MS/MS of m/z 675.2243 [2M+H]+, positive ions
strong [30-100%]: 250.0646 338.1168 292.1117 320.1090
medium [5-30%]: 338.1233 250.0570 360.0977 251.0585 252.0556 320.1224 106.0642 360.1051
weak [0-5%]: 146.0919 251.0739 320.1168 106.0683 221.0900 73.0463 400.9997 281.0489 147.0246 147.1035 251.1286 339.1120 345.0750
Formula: C15H19N3O4S
Groups: carboxylic acid; aniline nitrogen; sulfonamide; benzene ring; pyrazole
Smiles: c1(S(=O)(=O)Nc2ccc(CC(CC)C(=O)O)cc2)cn[nH]c1C
Instrument: Bruker timsTOF Pro 2
Collision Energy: 20/40/60 eV combined
Ccs: 241.7
